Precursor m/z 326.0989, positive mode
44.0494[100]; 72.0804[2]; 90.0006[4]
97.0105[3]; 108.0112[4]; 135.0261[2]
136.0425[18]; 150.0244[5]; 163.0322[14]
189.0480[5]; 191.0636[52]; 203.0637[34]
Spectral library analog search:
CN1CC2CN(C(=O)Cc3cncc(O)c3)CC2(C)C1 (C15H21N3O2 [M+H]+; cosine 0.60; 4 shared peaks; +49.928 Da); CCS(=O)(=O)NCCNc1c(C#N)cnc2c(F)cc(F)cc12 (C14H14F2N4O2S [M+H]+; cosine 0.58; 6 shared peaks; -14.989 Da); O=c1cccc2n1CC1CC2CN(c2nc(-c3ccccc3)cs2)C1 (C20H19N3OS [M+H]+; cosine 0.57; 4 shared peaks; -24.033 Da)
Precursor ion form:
[M+H]+
Empirical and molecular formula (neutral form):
C14H19N3O2S2
Which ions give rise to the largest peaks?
203.0637 C11H11N2S+; 191.0636 C10H11N2S+; 44.0494 C2H6N+
Annotated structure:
CCS(=O)(=O)NCCn1nc(-c2ccsc2)cc1C1CC1
MS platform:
Orbitrap ID-X
CE:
NCE 60%
